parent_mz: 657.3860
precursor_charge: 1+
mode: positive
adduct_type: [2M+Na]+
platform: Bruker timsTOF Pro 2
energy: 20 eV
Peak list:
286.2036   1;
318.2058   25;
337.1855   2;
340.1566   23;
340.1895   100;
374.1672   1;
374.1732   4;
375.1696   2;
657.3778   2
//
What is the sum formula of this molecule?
C19H27NO3
Identify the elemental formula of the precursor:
C38H54N2NaO6+
